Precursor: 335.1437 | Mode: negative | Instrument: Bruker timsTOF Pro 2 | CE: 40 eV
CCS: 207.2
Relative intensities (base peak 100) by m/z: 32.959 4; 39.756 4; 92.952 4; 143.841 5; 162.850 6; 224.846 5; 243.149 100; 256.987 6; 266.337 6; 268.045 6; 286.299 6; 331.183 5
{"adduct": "[M-H]-", "neutral_mass": "336.1508", "formula": "C17H24N2O3S", "precursor_ion": "C17H23N2O3S-", "rdbe": "7", "groups": "amide, aniline nitrogen, sulfonamide, benzene ring", "smiles": "C(=O)(CC(C)=C(C)C)Nc1ccc(C)c(N2CCCS2(=O)=O)c1"}
